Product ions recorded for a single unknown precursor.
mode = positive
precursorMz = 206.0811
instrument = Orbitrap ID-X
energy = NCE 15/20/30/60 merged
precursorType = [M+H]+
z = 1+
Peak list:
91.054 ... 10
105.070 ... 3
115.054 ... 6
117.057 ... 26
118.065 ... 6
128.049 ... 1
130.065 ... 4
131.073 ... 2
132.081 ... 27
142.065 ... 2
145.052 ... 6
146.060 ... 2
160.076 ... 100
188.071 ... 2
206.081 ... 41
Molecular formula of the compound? C11H11NO3. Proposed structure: CN1C(=O)CC(C(=O)O)c2ccccc21.
